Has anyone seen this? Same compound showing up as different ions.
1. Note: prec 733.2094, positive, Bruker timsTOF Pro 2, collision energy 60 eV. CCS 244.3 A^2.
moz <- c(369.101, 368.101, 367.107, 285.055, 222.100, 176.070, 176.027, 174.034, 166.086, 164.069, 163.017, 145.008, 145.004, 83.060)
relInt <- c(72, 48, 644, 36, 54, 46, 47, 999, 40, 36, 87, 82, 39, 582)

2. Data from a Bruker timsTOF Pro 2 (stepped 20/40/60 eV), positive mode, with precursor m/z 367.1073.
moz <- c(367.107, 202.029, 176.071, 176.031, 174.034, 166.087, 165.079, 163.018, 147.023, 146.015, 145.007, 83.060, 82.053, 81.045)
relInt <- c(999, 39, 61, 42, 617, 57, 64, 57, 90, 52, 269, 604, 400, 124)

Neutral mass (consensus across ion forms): 366.1011 from 733.2094 as [2M+H]+; 366.1000 from 367.1073 as [M+H]+
Formula: C15H18N4O5S
Fragments: from the [2M+H]+ precursor, 367.107 C15H19N4O5S+, 176.070 C10H10NO2+, 166.086 C9H12NO2+, 83.060 C4H7N2+
Smiles: c1(NC(=O)CNS(=O)(=O)c2cn(C)cn2)ccc2c(c1)OCCCO2
